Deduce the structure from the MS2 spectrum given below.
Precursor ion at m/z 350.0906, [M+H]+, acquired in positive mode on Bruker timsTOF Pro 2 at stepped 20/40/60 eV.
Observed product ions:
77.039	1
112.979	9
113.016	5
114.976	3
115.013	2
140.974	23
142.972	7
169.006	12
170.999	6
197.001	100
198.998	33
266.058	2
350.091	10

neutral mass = 349.0829
precursor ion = C16H17ClN3O4+
formula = C16H16ClN3O4
smiles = c1c(C(=O)N2CCCC2c2noc(C)n2)cc2c(c1Cl)OCCO2
